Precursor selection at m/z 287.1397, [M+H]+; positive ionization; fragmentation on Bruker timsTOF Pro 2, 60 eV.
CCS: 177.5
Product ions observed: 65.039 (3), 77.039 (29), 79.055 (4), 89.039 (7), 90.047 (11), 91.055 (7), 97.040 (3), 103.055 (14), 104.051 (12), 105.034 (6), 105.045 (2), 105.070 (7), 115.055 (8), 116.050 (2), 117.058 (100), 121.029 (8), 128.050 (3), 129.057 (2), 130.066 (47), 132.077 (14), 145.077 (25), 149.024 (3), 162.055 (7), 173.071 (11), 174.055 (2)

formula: C16H18N2O3
groups: ester, benzene ring, imidazole
smiles: Cc1c[nH]c(=O)n1-c1ccc(C(=O)OC2CCCC2)cc1
